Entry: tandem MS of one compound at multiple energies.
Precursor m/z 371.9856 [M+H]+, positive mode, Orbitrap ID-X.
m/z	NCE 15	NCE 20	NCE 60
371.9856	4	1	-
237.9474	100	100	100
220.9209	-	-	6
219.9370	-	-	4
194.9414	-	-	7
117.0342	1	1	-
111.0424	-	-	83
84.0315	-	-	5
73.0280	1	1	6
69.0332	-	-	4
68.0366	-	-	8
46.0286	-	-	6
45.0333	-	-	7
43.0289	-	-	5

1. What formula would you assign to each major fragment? 237.9474 C4H5IN3O+, 111.0424 C4H5N3O+
2. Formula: C9H11FIN3O4
3. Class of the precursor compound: Pyrimidine 2-deoxyribonucleosides
4. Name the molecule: Fiacitabine
5. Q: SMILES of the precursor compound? Nc1nc(=O)n(C2OC(CO)C(O)C2F)cc1I
